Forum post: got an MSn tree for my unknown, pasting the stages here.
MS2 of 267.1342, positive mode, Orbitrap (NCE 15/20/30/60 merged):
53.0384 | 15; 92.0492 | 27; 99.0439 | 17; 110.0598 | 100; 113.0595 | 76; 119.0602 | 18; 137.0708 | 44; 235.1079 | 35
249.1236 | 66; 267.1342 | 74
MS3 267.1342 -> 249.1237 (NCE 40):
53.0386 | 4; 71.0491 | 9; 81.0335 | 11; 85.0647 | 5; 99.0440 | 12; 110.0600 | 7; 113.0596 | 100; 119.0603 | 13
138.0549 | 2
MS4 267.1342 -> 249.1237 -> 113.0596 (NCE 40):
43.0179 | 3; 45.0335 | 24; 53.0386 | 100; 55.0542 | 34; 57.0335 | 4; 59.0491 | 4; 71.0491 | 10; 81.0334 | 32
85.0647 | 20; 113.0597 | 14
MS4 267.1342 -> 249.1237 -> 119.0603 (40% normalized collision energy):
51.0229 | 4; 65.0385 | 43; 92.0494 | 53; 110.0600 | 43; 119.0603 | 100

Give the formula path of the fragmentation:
C13H19N2O4+ -(H2O)-> C13H17N2O3+ -(C7H8N2O)-> C6H9O2+
C13H19N2O4+ -(H2O)-> C13H17N2O3+ -(C6H10O3)-> C7H7N2+
1. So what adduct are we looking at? [M+H]+
2. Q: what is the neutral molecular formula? C13H18N2O4
3. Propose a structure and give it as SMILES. COCC(C)(CC(=O)O)NC(=O)c1cccc(C)n1
